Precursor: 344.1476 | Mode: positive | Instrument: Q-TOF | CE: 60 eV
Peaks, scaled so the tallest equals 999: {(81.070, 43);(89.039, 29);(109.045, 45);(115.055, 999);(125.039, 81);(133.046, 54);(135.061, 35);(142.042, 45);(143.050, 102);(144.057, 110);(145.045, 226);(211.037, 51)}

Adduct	[M+H]+
Neutral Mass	343.1395
Formula	C17H20F3NO3
Fragments	144.057 C10H8O+, 125.039 C10H5+, 115.055 C9H7+
Groups	amide; benzene ring; trifluoromethyl
Smiles	O=C(NCC1CCCCO1)C1CC1c1ccccc1OC(F)(F)F
